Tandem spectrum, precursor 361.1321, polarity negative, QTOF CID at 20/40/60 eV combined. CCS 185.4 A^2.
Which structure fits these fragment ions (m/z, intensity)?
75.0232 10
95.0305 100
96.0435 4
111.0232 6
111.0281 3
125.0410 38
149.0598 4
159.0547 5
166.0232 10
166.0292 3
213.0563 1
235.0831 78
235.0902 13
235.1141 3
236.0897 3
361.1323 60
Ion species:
[M-H]-
Neutral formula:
C17H19FN4O4
Which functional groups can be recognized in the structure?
amide; methoxy; benzene ring; morpholine; pyrazole; aryl fluoride
Structure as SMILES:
COc1cccc(F)c1C(=O)Nc1ccn(CC(=O)N2CCOCC2)n1
